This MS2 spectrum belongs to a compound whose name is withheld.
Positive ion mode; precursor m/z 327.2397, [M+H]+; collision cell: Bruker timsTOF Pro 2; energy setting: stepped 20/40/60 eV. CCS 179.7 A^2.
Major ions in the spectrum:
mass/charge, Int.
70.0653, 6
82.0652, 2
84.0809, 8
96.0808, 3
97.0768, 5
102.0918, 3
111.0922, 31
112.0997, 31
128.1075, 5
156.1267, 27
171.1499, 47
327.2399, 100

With [M+H]+ as the ion type, we get M = 327.2397 - 1.0073 = 326.2324.
There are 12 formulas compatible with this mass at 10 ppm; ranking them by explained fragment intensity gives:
C16H30N4O3 +1.9 ppm, 100%
C14H27FN8 -5.7 ppm, 79%
C9H30N10OS -0.2 ppm, 75%
Since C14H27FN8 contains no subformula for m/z 156.1267, and C16H30N4O3 yields C8H16N2O+, the latter is preferred.
Most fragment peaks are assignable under C16H30N4O3, so it is kept (+1.9 ppm, RDBE 4).
The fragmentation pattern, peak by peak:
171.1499 C9H19N2O+, loss of C7H12N2O2
156.1267 C8H16N2O+, loss of C8H15N2O2
112.0997 C6H12N2+, loss of C10H19N2O3
111.0922 C6H11N2+, loss of C10H20N2O3
84.0809 C5H10N+, loss of C11H21N3O3
Structural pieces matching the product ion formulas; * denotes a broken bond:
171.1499 *CN1CCN(CCOC)C(C)C1
156.1267 *N1CCN(CCOC)C(C)C1
Final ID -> COCCN1CCN(CC(=O)NC2CCCCNC2=O)CC1C | C16H30N4O3
Stereochemistry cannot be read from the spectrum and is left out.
